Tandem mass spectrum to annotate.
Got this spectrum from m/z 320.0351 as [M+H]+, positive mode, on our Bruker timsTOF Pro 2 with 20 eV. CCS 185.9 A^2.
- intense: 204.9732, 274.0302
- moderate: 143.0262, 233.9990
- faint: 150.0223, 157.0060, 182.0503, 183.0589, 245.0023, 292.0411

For [M+H]+ the neutral molecule weighs 320.0351 - 1.0073 = 319.0278.
Formula: C12H14ClNO5S, -0.9 ppm, RDBE 6 (one of 78 candidates at 10 ppm).
Given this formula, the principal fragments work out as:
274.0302 C11H13ClNO3S+, loss of formic acid (or H2O + CO) (CH2O2)
245.0023 C10H10ClO3S+, loss of glycine (C2H5NO2)
233.9990 C8H9ClNO3S+, loss of C4H6O2
204.9732 C7H6ClO3S+, loss of C5H9NO2
143.0262 C7H8ClO+, loss of C5H7NO4S
Each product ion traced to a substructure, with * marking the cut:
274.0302 *CN(CC=C)S(=O)(=O)c1ccc(Cl)cc1OC
204.9732 *S(=O)(=O)c1ccc(Cl)cc1OC
143.0262 *c1ccc(Cl)cc1OC
Taken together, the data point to C=CCN(CC(=O)O)S(=O)(=O)c1ccc(Cl)cc1OC (C12H14ClNO5S).
